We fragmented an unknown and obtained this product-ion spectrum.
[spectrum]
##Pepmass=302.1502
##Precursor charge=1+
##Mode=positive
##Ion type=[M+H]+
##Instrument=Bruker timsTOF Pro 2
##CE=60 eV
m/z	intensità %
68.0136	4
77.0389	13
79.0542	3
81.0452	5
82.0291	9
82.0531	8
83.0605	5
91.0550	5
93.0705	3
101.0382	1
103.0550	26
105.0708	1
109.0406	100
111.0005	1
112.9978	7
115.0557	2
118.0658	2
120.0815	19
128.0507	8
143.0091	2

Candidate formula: C16H19N3O3. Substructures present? ester; amide; benzene ring; pyrazole. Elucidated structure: CCOC(=O)C(Cc1ccccc1)NC(=O)c1cn[nH]c1C.
